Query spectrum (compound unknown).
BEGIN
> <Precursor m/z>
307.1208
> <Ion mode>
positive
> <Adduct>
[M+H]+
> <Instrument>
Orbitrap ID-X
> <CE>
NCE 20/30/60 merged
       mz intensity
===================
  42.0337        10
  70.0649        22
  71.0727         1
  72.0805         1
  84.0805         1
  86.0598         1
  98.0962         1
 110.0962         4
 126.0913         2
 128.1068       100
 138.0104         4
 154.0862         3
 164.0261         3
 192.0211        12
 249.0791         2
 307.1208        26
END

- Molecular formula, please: C16H19ClN2O2
- Which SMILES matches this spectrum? CC1CN(Cc2cc(-c3ccc(Cl)cc3)no2)C(C)CO1
